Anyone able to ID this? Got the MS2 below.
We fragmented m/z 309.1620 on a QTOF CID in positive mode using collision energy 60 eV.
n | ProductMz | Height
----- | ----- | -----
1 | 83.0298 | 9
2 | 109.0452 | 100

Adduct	[M+H]+
Formula	C16H21FN2O3
Groups	carboxylic acid; amide; tertiary amine; benzene ring; pyrrolidine; aryl fluoride
Smiles	CN(CCC(=O)O)C(=O)C1CCCN1Cc1ccc(F)cc1
